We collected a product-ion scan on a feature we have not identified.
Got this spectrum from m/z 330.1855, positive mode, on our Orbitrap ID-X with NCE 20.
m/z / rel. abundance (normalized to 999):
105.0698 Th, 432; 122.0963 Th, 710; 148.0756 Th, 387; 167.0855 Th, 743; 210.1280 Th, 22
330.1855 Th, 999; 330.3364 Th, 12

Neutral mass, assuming [M+H]+: 330.1855 - 1.0073 = 329.1782 Da.
16 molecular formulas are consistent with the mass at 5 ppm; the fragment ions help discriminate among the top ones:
C23H23NO +0.8 ppm, 100%
C13H21F2N7O +2.0 ppm, 68%
C20H24FNO2 -2.7 ppm, 100%
Fragment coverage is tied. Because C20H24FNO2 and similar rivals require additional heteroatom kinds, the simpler C23H23NO is chosen (+0.8 ppm; RDBE 13).
What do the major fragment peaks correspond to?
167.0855 C13H11+, loss of C10H13NO
148.0756 C9H10NO+, loss of C14H14
122.0963 C8H12N+, loss of C15H12O
105.0698 C8H9+, loss of C15H15NO
Portions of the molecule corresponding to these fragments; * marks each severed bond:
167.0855 *C(c1ccccc1)c1ccccc1
148.0756 *C(=O)NCCc1ccccc1
122.0963 *NCCc1ccccc1
105.0698 *CCc1ccccc1
Answer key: 3,3-diphenyl-N-(2-phenylethyl)propanamide (C23H23NO); SMILES O=C(CC(c1ccccc1)c1ccccc1)NCCc1ccccc1
